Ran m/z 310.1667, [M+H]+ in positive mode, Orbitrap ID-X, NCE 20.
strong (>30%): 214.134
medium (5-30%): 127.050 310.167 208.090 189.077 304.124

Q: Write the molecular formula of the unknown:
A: C17H19N5O
